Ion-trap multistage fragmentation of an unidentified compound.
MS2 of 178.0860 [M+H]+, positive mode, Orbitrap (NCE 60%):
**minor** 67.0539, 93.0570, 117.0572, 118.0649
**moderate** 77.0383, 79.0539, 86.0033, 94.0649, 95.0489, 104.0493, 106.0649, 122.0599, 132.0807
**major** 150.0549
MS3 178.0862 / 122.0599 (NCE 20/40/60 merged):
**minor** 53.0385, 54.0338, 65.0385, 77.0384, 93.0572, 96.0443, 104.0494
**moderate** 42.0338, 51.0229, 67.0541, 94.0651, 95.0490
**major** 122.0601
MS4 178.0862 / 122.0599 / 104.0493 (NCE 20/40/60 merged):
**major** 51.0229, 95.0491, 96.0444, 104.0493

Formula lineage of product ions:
C10H12NO2+, minus C3H4O gives C7H8NO+, minus H2O gives C7H6N+
1. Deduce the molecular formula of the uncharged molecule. C10H11NO2
2. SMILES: O=C(O)c1ccc2c(c1)CCCN2
